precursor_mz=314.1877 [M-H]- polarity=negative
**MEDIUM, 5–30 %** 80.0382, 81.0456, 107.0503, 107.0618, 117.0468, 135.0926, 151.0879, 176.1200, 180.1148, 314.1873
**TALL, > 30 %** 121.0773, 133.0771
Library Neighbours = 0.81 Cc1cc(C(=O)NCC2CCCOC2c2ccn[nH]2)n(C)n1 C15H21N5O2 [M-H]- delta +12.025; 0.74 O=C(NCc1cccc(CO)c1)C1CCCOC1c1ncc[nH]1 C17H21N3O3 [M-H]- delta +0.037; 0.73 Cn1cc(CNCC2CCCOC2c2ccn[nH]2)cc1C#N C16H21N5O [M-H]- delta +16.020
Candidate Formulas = C18H25N3O2 (+0.9 ppm), C8H23F2N9O2 (+2.2 ppm), C16H30NO3P (-4.3 ppm), C11H22FN9O (+5.8 ppm), C16H24F3N3 (+8.7 ppm); 18 CHNOPSFCl formulas within 10 ppm
Formula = C18H25N3O2
Precursor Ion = C18H24N3O2-
Fragments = 180.1148 C9H14N3O-, 135.0926 C8H11N2-, 133.0771 C8H9N2-, 121.0773 C7H9N2-, 80.0382 C4H4N2-
Smiles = CC(NCC1CCCOC1c1ccn[nH]1)c1cccc(CO)c1
Instrument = Bruker timsTOF Pro 2
Collision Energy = 40 eV
Ccs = 176.2
